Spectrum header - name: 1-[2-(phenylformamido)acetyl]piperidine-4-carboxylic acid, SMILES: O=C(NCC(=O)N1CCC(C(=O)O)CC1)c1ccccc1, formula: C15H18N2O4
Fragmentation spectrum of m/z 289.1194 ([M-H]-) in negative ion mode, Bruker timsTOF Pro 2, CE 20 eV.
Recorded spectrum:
128.071; 502
160.041; 249
177.067; 61
245.130; 223
289.119; 999
Collision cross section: 167.3
